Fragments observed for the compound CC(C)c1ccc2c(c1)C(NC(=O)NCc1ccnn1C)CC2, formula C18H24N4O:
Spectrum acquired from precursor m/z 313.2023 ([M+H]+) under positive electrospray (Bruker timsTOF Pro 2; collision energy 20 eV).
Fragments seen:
83.0611 (13, C4H7N2+), 117.0705 (6, C9H9+), 138.0667 (13, C6H8N3O+), 155.0933 (15, C6H11N4O+), 159.1174 (69, C12H15+), 313.2030 (100, C18H25N4O+)
Collision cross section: 184.5
